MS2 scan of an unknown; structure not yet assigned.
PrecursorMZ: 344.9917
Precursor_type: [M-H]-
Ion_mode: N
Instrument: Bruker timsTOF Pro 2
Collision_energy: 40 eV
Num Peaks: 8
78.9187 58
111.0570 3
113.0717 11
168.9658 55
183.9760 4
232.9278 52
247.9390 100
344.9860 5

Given [M-H]-, one obtains M = 344.9917 + 1.0073 = 345.9990 Da.
Elemental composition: C12H15BrN2O3S, +0.9 ppm, RDBE 6.
Reading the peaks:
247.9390 C7H7BrNO2S-, loss of C5H7NO
232.9278 C7H6BrO2S-, loss of C5H8N2O
168.9658 C7H6Br-, loss of C5H8N2O3S
113.0717 C5H9N2O-, loss of C7H5BrO2S
78.9187 Br-, loss of C12H14N2O3S; bromide
Verdict: O=C(CNS(=O)(=O)c1ccc(Br)cc1C)NCC=C (formula C12H15BrN2O3S).
